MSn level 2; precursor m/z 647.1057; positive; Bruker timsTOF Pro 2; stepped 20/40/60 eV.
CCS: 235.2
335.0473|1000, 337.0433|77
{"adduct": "[2M+Na]+", "formula": "C13H13FN2O4S", "fragments": "335.0473 C13H13FN2NaO4S+"}
